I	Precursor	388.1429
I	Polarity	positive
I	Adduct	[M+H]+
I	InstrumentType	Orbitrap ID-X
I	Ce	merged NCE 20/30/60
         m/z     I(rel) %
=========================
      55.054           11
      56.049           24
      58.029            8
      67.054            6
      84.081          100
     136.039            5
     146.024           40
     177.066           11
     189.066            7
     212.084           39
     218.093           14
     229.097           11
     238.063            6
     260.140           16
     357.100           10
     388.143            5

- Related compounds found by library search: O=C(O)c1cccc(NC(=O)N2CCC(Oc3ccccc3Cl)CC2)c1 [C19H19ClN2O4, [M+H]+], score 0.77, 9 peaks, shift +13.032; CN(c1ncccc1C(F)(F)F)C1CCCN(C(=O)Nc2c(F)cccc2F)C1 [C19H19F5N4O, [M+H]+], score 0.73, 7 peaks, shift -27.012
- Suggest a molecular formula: C20H22ClN3O3
- Major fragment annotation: 260.140 C14H18N3O2+; 218.093 C11H12N3O2+; 212.084 C11H15ClNO+; 177.066 C9H9N2O2+; 146.024 C8H4NO2+; 84.081 C5H10N+; 56.049 C3H6N+; 55.054 C4H7+
- how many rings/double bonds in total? 11
- Which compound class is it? Benzenoids > Benzene and substituted derivatives > N-phenylureas
- In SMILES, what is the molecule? CNC(=O)c1cccc(NC(=O)N2CCC(Oc3ccccc3Cl)CC2)c1
